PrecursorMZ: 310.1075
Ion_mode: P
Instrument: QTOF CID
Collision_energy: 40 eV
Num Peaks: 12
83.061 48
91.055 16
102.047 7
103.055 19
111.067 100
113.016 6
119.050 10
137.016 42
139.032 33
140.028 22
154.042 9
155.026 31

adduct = [M+H]+
formula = C13H16ClN5O2
smiles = OC(Cc1ccccc1Cl)C(=O)NC(C)(C)c1nnn[nH]1
name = 3-(2-chlorophenyl)-2-hydroxy-N-[2-(1H-1,2,3,4-tetrazol-5-yl)propan-2-yl]propanamide
